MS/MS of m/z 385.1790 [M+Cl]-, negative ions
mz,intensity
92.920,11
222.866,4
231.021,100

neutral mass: 350.2093
formula: C20H30O5
rdbe: 6
class: Organoheterocyclic compounds > Lactones > Gamma butyrolactones
np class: Terpenoids / Diterpenoids
smiles: C=C1CCC2C(C)(CO)C(O)CCC2(C)C1CC=C1C(=O)OCC1O
name: Andrographolide
reported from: Andrographis paniculata
instrument: Orbitrap ID-X
collision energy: NCE 60%
